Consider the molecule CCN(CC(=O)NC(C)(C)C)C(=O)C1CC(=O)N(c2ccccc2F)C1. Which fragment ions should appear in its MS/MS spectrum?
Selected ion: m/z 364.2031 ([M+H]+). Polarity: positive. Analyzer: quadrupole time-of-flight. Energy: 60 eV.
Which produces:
[77.039,22]; [84.044,6]; [95.028,8]; [102.034,3]; [103.054,5]; [109.045,3]; [112.076,11]; [122.040,61]; [123.060,3]; [124.056,100]; [130.066,6]; [133.047,4]; [135.048,17]; [138.072,5]; [149.062,3]; [150.036,7]; [150.071,34]; [164.087,6]; [178.066,36]
